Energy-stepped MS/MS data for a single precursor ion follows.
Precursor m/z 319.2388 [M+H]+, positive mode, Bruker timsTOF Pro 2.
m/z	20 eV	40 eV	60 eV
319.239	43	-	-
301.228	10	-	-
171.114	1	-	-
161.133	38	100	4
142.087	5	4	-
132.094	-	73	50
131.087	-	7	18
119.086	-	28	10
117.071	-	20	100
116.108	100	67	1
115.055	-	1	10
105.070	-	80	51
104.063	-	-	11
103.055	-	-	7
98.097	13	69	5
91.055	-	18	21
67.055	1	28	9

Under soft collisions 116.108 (C6H14NO+) leads; under hard collisions 117.071 (C9H9+) leads.
- Fragment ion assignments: 161.133 C12H17+; 132.094 C10H12+; 131.087 C10H11+; 119.086 C9H11+; 117.071 C9H9+; 116.108 C6H14NO+; 115.055 C9H7+; 98.097 C6H12N+
- What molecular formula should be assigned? C19H30N2O2
- Putative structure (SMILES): CCC(C)(C)c1ccc(CNC(=O)N(C)CC2CC(O)C2)cc1
